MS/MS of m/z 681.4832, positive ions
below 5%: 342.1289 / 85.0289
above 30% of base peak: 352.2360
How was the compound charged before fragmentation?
[2M+Na]+
What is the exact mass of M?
329.2467
Give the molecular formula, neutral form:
C20H31N3O
Q: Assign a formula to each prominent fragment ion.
352.2360 C20H31N3NaO+
Instrument:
Bruker timsTOF Pro 2
CE:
40 eV
CCS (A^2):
253.8
